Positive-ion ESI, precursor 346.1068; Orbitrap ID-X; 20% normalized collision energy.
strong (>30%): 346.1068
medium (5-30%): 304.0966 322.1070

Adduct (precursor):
[M+H]+
Formula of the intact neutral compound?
C21H15NO4
Main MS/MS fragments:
304.0966 C19H14NO3+
Inferred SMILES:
c1cccc(-n2c(-c3ccccc3C)cc3oc(=O)cc(O)c3c2=O)c1
